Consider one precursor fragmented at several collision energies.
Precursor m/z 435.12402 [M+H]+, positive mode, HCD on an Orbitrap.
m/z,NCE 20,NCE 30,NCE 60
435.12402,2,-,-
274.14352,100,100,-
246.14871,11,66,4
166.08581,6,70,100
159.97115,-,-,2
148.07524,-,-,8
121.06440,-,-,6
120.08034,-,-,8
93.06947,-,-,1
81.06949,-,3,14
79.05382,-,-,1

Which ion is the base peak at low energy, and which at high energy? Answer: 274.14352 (C16H20NO3+) and 166.08581 (C9H12NO2+), respectively.
- Assign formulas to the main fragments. 274.14352 C16H20NO3+; 246.14871 C15H20NO2+; 166.08581 C9H12NO2+; 81.06949 C6H9+
- Molecular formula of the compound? C22H24Cl2N2O3
- SMILES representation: O=C(Nc1ccc(Cl)c(Cl)c1)C1CCC(N2C(=O)C3C4CCC(C4)C3C2=O)CC1
- Identity: N-(3,4-dichlorophenyl)-4-(1,3-dioxooctahydro-2H-4,7-methanoisoindol-2-yl)cyclohexanecarboxamide
